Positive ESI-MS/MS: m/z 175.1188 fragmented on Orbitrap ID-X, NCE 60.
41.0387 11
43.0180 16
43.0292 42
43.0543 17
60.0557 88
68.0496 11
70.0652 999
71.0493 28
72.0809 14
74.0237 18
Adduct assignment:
[M+H]+
Based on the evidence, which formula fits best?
C6H14N4O2
Formula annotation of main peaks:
70.0652 C4H8N+; 60.0557 CH6N3+; 43.0292 CH3N2+
Assign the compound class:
Organic acids and derivatives > Carboxylic acids and derivatives > Amino acids, peptides, and analogues
Natural-product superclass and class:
Amino acids and Peptides; Small peptides
Structure, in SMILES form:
NC(N)=NCCCC(N)C(=O)O
So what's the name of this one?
Arginine
Where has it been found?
Caenorhabditis elegans, Streptomyces clavuligerus and others
